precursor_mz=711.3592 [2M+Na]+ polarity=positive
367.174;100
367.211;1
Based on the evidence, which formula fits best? C18H24N4O3. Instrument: Bruker timsTOF Pro 2. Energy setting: 60 eV. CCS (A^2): 260.4.
